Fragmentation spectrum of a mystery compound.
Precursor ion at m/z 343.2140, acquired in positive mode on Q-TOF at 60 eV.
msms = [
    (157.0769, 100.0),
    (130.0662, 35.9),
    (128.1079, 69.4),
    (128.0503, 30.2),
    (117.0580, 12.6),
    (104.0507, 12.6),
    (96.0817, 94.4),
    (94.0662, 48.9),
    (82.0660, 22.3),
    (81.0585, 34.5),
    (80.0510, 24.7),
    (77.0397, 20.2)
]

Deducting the [M+H]+ adduct from the precursor gives 343.2140 - 1.0073 = 342.2067 Da.
Accurate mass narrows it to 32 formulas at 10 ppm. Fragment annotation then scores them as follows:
C10H28FN8O2P +3.0 ppm, 71%
C19H26N4O2 +3.4 ppm, 100%
C9H24F2N10O2 +4.5 ppm, 77%
C12H23FN10O +7.9 ppm, 74%
C24H26N2 -8.4 ppm, 86%
m/z 128.1079 unexplained by C24H26N2; explained by C19H26N4O2 as C7H14NO+.
On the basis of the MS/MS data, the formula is C19H26N4O2 (+3.4 ppm; 9 rings and double bonds).
Subformula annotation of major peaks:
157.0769 C10H9N2+, loss of C9H18N2O2
128.1079 C7H14NO+, loss of C12H13N3O
96.0817 C6H10N+, loss of C13H17N3O2
94.0662 C6H8N+, loss of C13H19N3O2
81.0585 C5H7N+, loss of C14H20N3O2
Portions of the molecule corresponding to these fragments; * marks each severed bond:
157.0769 *Cc1cnn(-c2ccccc2)c1
128.1079 *CC1CC(OC)CN1C
96.0817 *CC1CC(*)CN1C
94.0662 *CC1CC(*)CN1C
Solution: N-{[(2S,4S)-4-methoxy-1-methylpyrrolidin-2-yl]methyl}-N-methyl-2-(1-phenyl-1H-pyrazol-4-yl)acetamide (C19H26N4O2), SMILES COC1CC(CN(C)C(=O)Cc2cnn(-c3ccccc3)c2)N(C)C1.
